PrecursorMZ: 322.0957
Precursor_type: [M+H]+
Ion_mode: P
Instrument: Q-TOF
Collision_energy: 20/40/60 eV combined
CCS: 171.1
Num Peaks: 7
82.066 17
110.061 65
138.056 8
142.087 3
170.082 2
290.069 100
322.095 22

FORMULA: C15H16ClN3O3
SMILES: COCCN1CC(c2nc(-c3ccccc3Cl)no2)CC1=O
